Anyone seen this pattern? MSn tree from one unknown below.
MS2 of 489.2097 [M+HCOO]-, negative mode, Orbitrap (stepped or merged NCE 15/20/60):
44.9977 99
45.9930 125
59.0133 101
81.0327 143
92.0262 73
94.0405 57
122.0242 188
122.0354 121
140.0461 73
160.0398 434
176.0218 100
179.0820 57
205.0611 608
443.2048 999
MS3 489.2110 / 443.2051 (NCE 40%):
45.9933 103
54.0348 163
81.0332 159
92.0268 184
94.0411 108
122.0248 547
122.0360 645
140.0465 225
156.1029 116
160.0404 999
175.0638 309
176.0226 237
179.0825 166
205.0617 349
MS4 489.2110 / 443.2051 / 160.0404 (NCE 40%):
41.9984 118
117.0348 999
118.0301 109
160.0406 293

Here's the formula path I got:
C22H29N6O7-, minus CH2O2 gives C21H27N6O5-, minus C12H21N5O3 gives C9H6NO2-
Q: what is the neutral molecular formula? C21H28N6O5. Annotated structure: CCC(NC(=O)Nc1cnn(CC(=O)N2CC(C)OC(C)C2)c1)c1cccc([N+](=O)[O-])c1.
